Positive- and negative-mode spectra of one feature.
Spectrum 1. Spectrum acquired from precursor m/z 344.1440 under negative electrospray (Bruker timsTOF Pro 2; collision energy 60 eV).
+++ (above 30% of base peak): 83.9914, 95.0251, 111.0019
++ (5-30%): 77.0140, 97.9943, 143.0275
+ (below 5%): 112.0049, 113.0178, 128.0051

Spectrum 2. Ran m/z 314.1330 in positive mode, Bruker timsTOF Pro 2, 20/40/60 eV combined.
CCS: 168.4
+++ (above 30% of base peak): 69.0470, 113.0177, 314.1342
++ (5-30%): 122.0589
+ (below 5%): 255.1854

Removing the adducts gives 345.1513 from 344.1440 as [M-H]-, 345.1519 from 314.1330 as [M+H-CH3OH]+.
What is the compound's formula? C18H23N3O2S
Assign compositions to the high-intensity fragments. from the [M-H]- precursor, 143.0275 C5H7N2OS-, 128.0051 C4H4N2OS-, 111.0019 C4H3N2S-, 97.9943 C3H2N2S-, 83.9914 C3H2NS-
Elucidated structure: COCc1csc(NC(=O)NCC2CCc3ccccc3CC2)n1
